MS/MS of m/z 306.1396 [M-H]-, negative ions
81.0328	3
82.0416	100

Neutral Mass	307.1467
Formula	C14H21N5OS
Precursor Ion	C14H20N5OS-
Fragments	82.0416 C3H4N3-
Rdbe	7
Smiles	CCCn1nccc1NC(=O)NCC(C)c1ncc(C)s1
Instrument	Bruker timsTOF Pro 2
Collision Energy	60 eV
Ccs	178.8
